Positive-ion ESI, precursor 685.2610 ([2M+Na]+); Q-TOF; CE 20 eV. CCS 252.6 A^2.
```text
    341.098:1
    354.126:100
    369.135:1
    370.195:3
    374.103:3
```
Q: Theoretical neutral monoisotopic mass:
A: 331.1354
Q: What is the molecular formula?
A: C17H21N3O2S
Q: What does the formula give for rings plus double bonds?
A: 9
